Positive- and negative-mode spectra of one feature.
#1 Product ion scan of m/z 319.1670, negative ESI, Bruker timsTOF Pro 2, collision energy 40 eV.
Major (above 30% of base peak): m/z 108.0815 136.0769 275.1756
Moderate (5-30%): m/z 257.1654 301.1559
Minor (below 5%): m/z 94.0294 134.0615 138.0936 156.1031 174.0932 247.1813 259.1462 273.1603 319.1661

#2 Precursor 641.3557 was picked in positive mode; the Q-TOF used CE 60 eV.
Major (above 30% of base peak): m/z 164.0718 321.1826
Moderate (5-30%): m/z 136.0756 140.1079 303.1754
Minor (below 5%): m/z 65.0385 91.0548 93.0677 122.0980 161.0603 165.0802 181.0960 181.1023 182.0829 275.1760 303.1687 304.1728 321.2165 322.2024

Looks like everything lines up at 320.1743 from 319.1670 as [M-H]-; 320.1742 from 641.3557 as [2M+H]+ neutral.
- Predicted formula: C17H24N2O4
- Which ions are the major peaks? from the [M-H]- precursor, 301.1559 C17H21N2O3-; 275.1756 C16H23N2O2-; 257.1654 C16H21N2O-; 136.0769 C8H10NO-; 108.0815 C7H10N-
- Suggested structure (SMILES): CC(C)c1cc(C(=O)N2CCCCC2CCC(=O)O)cc(O)n1
- Annotated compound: 3-{1-[2-hydroxy-6-(propan-2-yl)pyridine-4-carbonyl]piperidin-2-yl}propanoic acid
